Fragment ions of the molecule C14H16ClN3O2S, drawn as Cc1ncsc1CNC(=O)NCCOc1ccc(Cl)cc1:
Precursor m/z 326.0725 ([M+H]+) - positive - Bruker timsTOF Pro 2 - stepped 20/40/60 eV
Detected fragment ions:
mz,intensity
85.0116,3
86.0069,2
95.0612,2
100.0225,15
112.0226,19
113.0300,24
127.0331,11
155.0281,90
172.0532,4
326.0730,100
Ion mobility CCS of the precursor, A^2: 164.3
